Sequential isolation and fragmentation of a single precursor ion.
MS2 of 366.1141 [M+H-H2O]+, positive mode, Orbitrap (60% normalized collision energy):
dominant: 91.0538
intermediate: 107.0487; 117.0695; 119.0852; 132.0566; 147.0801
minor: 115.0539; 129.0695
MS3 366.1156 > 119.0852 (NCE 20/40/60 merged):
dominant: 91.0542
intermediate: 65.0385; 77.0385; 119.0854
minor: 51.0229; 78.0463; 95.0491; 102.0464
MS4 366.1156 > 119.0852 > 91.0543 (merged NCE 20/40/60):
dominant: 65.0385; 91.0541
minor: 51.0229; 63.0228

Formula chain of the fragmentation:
C21H20NO3S+ -(C12H9NO3S)-> C9H11+ -(C2H4)-> C7H7+
Neutral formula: C21H21NO4S. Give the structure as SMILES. COc1ccccc1C1(C(=O)NCC(O)(c2ccsc2)c2ccco2)CC1.
